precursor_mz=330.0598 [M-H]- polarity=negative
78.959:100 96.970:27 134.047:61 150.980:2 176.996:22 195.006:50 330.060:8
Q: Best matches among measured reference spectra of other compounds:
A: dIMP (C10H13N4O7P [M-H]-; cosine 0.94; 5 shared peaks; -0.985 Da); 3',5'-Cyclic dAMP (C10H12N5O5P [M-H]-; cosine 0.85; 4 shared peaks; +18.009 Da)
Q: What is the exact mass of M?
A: 331.0682
Q: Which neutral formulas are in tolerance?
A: C20H13NO2S (+1.1 ppm), C12H14F5NO2S (+1.6 ppm), C12H9N7O5 (+1.7 ppm), C10H14N5O6P (-3.3 ppm); 38 CHNOPSFCl formulas within 5 ppm
Q: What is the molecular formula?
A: C10H14N5O6P
Q: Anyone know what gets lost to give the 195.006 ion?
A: C5H5N5
Q: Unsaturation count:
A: 7
Q: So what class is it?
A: Nucleosides, nucleotides, and analogues > Purine nucleotides > Purine deoxyribonucleotides
Q: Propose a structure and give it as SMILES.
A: Nc1ncnc2c1ncn2C1CC(O)C(COP(=O)(O)O)O1
Q: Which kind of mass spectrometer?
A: Orbitrap ID-X
Q: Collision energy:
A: NCE 30
